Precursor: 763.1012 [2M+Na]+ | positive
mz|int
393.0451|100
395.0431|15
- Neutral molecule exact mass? 370.0558
- From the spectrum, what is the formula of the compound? C17H14N4O2S2
- Peak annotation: 393.0451 C17H14N4NaO2S2+
- MS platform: Bruker timsTOF Pro 2
- Which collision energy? 40 eV
- CCS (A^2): 243.6
